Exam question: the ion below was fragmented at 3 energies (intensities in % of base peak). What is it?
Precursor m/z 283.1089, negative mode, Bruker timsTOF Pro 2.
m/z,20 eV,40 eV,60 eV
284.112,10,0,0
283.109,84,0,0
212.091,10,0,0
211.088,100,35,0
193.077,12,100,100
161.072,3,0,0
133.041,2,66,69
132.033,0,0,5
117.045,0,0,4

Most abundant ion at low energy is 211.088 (C13H11N2O-); at high energy it is 193.077 (C13H9N2-).
Adduct: [M-H]-
Fragments: 211.088 C13H11N2O-; 193.077 C13H9N2-; 133.041 C7H5N2O-
Formula: C16H16N2O3
Name: N-[2-(2-methoxyacetamido)phenyl]benzamide
Smiles: COCC(=O)Nc1ccccc1NC(=O)c1ccccc1
